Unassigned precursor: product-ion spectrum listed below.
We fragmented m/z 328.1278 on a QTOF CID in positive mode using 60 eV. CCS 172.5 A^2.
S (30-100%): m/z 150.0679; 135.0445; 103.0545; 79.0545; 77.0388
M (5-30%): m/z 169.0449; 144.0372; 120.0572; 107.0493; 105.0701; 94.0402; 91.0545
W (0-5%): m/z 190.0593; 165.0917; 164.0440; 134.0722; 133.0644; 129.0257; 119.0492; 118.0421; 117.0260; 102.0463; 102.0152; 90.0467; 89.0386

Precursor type [M+H]+; M(neutral) = 328.1278 - 1.0073 = 327.1205 Da.
Taking C15H16F3N3O2 from the 51 candidates at 10 ppm (+3.2 ppm error, RDBE 8).
So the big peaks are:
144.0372 C5H4F2N3+, loss of C10H13FO2
135.0445 C8H7O2+, loss of C7H10F3N3
107.0493 C7H7O+, loss of C8H10F3N3O
105.0701 C8H9+, loss of C7H8F3N3O2
103.0545 C8H7+, loss of C7H10F3N3O2
94.0402 C4H4N3+, loss of C11H13F3O2
91.0545 C7H7+, loss of C8H10F3N3O2; benzyl/tropylium
79.0545 C6H7+, loss of C9H10F3N3O2
77.0388 C6H5+, loss of C9H12F3N3O2; phenyl
Result: N-[1-(2,5-dimethoxyphenyl)ethyl]-4-(trifluoromethyl)pyrimidin-2-amine | C15H16F3N3O2 | COc1ccc(OC)c(C(C)Nc2nccc(C(F)(F)F)n2)c1
